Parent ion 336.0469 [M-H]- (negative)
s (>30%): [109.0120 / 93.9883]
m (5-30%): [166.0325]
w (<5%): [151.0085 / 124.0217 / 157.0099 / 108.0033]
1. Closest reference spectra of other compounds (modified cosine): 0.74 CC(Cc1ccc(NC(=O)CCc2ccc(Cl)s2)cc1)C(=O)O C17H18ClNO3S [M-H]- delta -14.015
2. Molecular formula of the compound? C16H16ClNO3S
3. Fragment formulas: 166.0325 C8H8NOS-; 151.0085 C7H5NOS-; 109.0120 C6H5S-; 93.9883 C5H2S-
4. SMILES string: CN(Cc1ccc(C(=O)O)cc1)C(=O)CCc1ccc(Cl)s1
5. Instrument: Bruker timsTOF Pro 2
6. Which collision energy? 60 eV
7. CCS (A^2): 187.2
